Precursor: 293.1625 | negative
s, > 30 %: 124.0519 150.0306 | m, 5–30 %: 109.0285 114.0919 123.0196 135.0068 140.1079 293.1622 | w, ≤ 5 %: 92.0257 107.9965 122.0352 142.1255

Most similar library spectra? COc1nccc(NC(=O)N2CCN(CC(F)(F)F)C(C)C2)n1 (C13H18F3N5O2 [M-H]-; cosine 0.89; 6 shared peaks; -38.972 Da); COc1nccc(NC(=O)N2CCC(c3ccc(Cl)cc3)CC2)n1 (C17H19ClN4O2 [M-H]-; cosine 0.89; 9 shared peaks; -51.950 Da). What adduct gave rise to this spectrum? [M-H]-. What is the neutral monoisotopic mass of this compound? 294.1692. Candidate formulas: C14H22N4O3 (+2.0 ppm), C12H24F2N4S (+2.7 ppm), C12H27N2O4P (-3.6 ppm), C8H23N8O2P (+5.5 ppm), C11H26N4O3S (-9.5 ppm); 13 CHNOPSFCl formulas within 10 ppm. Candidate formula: C14H22N4O3. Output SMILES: COc1nccc(NC(=O)N2CCC(O)CC(C)(C)C2)n1. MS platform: Bruker timsTOF Pro 2. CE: 40 eV. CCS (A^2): 173.2.
